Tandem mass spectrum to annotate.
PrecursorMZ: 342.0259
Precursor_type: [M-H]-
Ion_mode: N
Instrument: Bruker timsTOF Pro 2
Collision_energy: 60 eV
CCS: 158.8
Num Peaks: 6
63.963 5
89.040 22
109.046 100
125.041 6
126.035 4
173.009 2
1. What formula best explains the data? C14H11F2NO5S
2. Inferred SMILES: Cc1cc(S(=O)(=O)Nc2c(O)cccc2F)cc(C(=O)O)c1F
